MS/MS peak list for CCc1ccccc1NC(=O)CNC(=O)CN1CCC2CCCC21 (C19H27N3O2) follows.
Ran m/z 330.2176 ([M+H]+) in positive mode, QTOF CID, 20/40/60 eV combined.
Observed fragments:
n	ProductMz	RA	Ion
1	330.218	0.50	C19H28N3O2+
2	209.129	0.04	C11H17N2O2+
3	181.134	0.06	C10H17N2O+
4	124.113	1.00	C8H14N+
5	95.086	0.18	C7H11+
6	67.054	0.03	C5H7+
Ion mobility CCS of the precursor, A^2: 188.0
